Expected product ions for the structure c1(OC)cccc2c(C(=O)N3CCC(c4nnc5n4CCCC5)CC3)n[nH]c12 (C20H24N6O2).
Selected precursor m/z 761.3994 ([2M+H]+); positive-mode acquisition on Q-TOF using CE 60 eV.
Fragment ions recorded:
175.0503 9 C9H7N2O2+
207.1608 89 C11H19N4+
233.1398 5 C12H17N4O+
381.2043 100 C20H25N6O2+
